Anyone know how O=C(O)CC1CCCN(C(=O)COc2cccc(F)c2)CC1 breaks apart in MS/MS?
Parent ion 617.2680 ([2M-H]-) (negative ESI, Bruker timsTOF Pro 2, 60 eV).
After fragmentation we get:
• x=111.025 height=1.00 ion=C6H4FO-
• x=156.103 height=0.23 ion=C8H14NO2-
• x=168.047 height=0.05 ion=C8H7FNO2-
• x=206.135 height=0.98 ion=C13H17FN-
• x=308.130 height=0.64 ion=C16H19FNO4-
